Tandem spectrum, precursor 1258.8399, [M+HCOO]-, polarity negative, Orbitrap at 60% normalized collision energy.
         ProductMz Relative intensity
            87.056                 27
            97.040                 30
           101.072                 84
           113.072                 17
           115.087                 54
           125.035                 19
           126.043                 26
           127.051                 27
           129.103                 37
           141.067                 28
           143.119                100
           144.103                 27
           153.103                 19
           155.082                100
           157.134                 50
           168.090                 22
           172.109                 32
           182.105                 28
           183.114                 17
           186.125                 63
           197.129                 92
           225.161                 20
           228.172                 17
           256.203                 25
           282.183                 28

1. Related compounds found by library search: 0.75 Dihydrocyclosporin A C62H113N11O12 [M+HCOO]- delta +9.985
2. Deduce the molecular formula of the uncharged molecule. C63H111N11O12
3. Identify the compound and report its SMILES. C1(=O)C(C)NC(=O)C(C)NC(=O)C(CC(C)C)N(C)C(=O)C(C(C)C)NC(=O)C(CC(C)C)N(C)C(=O)CN(C)C(=O)C(CC)NC(=O)C(C(O)C(C)CC=CC=C)N(C)C(=O)C(C(C)C)N(C)C(=O)C(CC(C)C)N(C)C(=O)C(CC(C)C)N1C
4. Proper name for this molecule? Voclosporin
